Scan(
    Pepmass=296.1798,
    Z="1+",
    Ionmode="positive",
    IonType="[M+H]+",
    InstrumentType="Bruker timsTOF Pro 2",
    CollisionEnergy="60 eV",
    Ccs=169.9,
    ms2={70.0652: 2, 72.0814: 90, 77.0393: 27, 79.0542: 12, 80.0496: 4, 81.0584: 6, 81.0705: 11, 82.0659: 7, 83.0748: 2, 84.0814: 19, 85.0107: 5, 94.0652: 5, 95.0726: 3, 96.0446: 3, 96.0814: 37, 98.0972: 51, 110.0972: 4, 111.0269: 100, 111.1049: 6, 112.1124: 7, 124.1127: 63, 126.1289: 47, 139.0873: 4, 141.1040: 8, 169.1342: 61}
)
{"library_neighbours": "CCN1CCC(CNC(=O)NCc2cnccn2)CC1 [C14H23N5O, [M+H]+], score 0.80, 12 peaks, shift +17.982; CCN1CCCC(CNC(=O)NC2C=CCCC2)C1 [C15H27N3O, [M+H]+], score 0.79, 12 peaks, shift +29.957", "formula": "C15H25N3OS", "precursor_ion": "C15H26N3OS+", "fragments": "169.1342 C9H17N2O+; 124.1127 C8H14N+; 111.0269 C6H7S+; 98.0972 C6H12N+; 72.0814 C4H10N+", "diagnostic_ions": "84.0814 = tetrahydropyridinium (piperidine type)", "rdbe": "5", "smiles": "CCN1CCCC(CNC(=O)NCCc2cccs2)C1"}
